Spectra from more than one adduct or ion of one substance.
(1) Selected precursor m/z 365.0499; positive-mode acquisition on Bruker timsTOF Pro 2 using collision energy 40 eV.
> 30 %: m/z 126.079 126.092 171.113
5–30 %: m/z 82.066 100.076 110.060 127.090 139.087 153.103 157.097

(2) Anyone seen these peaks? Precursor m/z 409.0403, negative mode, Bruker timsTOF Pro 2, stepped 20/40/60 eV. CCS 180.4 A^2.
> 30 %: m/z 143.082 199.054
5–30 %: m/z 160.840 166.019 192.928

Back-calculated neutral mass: 364.0426 from 365.0499 as [M+H]+, 364.0421 from 409.0403 as [M+HCOO]-.
Question: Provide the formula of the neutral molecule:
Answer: C14H18Cl2N2O3S
Question: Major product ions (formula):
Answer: from the [M+H]+ precursor, 171.113 C8H15N2O2+, 153.103 C8H13N2O+, 126.092 C7H12NO+, 126.079 C6H10N2O+, 82.066 C5H8N+
Question: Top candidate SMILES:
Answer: NC(=O)C1(O)CCCN(CC[S+]([O-])c2cc(Cl)ccc2Cl)C1
